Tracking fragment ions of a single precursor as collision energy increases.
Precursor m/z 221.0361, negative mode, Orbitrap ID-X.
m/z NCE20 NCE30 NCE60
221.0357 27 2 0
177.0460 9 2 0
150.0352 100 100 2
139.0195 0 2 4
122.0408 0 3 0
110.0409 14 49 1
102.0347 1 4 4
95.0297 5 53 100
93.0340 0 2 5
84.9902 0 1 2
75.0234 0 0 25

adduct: [M-H]-
fragments: 95.0297 C6H4F-; 75.0234 C6H3-
formula: C10H7FN2O3
smiles: O=C(O)c1nn(-c2cccc(F)c2)cc1O
